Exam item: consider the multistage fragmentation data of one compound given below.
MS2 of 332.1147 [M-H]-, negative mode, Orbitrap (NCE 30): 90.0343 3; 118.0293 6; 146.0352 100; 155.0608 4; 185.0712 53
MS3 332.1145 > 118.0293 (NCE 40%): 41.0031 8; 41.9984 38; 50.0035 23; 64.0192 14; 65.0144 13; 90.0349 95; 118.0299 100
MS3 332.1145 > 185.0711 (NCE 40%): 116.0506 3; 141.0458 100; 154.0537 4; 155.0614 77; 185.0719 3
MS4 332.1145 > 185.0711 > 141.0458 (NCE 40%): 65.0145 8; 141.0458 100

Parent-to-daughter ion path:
C18H14N5O2- -(C7H5N3O)-> C11H9N2O- -(C2H4O)-> C9H5N2-
Molecular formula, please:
C18H15N5O2
Translate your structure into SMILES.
O=C(NCCn1nnc2ccccc2c1=O)c1c[nH]c2ccccc12
